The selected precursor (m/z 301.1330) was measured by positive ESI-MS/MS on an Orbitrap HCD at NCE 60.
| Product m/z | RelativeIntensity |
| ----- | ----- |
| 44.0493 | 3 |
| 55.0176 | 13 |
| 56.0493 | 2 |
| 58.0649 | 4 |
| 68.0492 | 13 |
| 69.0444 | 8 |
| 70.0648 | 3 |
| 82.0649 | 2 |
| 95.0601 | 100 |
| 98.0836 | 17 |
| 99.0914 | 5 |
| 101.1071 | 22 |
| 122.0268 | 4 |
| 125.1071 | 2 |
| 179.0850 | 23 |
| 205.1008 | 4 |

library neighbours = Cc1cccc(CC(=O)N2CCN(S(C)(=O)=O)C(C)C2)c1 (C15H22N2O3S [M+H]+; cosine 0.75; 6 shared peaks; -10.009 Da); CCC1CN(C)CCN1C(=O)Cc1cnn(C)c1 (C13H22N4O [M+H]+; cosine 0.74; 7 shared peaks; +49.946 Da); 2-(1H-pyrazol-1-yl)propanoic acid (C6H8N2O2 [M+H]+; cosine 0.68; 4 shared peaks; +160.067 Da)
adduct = [M+H]+
neutral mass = 300.1256
formula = C12H20N4O3S
smiles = CC(C(=O)N1CCCN(S(C)(=O)=O)CC1)n1cccn1
